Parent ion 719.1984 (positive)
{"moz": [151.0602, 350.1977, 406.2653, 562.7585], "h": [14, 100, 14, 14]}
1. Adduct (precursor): [2M+Na]+
2. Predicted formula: C16H14F2N4O3
3. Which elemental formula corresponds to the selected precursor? C32H28F4N8NaO6+
4. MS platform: Bruker timsTOF Pro 2
5. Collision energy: 20 eV
6. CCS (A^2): 281.6
